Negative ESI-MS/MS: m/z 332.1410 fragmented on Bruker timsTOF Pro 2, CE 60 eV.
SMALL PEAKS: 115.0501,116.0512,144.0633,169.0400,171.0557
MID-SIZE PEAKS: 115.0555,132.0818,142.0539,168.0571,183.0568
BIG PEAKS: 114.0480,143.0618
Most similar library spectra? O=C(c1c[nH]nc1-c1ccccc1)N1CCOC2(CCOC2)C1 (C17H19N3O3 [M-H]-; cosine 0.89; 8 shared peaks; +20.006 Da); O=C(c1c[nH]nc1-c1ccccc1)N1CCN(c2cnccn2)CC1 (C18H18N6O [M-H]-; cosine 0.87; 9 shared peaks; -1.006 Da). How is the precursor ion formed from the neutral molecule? [M-H]-. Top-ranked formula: C20H19N3O2. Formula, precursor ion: C20H18N3O2-. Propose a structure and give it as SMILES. O=C(c1c[nH]nc1-c1ccccc1)N1CCOC(c2ccccc2)C1. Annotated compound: 2-phenyl-4-(3-phenyl-1H-pyrazole-4-carbonyl)morpholine.
